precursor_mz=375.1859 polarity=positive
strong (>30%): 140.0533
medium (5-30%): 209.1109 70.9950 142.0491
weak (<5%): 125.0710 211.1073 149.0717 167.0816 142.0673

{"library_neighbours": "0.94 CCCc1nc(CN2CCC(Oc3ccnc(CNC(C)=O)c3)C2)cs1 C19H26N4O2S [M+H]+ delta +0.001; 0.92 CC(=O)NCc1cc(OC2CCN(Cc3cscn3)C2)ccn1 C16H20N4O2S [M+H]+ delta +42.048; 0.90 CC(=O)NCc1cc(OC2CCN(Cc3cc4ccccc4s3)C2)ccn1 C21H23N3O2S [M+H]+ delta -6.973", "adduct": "[M+H]+", "formula": "C19H26N4O2S", "precursor_ion": "C19H27N4O2S+", "fragments": "209.1109 C11H17N2S+; 140.0533 C7H10NS+", "groups": "amide; tertiary amine; pyridine; pyrrolidine; thiazole", "smiles": "CC(=O)NCc1cc(OC2CCN(Cc3csc(C(C)C)n3)C2)ccn1", "instrument": "Bruker timsTOF Pro 2", "collision_energy": "40 eV", "ccs": "188.3"}
